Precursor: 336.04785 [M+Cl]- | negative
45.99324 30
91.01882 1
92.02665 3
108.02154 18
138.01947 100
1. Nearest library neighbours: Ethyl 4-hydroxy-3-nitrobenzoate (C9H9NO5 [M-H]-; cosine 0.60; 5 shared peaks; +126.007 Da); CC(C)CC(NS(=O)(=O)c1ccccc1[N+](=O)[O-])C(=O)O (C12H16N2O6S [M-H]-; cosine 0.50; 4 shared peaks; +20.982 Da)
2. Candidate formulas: C10H21Cl2N3OS (+0.7 ppm), C9H15N7OS2 (+1.7 ppm), C12H15NO8 (-4.4 ppm); 22 CHNOPSFCl formulas within 5 ppm
3. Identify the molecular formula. C12H15NO8
4. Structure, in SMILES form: O=[N+]([O-])c1ccccc1OC1OC(CO)C(O)C(O)C1O
5. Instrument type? Orbitrap ID-X, MSn scans merged into one pseudo-MS2
6. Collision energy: NCE 15/20/40/60 merged
